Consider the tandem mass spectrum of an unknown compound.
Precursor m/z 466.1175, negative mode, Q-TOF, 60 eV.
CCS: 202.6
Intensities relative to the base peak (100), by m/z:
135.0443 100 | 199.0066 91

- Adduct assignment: [M+HCOO]-
- Give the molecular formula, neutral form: C20H23NO7S
- What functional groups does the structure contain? amide; sulfone; methoxy; benzene ring
- What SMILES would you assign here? COc1ccc(CNC(=O)CCS(=O)(=O)c2ccc3c(c2)OCCO3)cc1OC
